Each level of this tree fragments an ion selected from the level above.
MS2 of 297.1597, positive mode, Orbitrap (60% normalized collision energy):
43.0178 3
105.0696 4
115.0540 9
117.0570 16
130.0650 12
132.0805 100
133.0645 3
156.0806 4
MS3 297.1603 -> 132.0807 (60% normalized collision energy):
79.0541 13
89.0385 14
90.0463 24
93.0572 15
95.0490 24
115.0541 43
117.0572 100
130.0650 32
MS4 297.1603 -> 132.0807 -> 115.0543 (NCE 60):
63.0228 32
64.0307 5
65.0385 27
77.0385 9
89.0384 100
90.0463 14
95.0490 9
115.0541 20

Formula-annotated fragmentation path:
C18H21N2O2+ -(C9H11NO2)-> C9H10N+ -(H3N)-> C9H7+
Question: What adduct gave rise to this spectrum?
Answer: [M+H]+
Question: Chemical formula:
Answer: C18H20N2O2
Question: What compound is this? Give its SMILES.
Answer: CC(=O)N1CCC(NCc2cccc(O)c2)c2ccccc21
